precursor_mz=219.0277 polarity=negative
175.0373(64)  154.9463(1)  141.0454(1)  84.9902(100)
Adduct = [M-H]-
Formula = C9H7F3O3
Fragments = 175.0373 C8H6F3O-; 84.9902 CF3O-
Smiles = C(=O)(O)Cc1cccc(OC(F)(F)F)c1
Name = 3-(Trifluoromethoxy)phenylacetic Acid
Instrument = Orbitrap ID-X
Collision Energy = NCE 15/20/60 merged
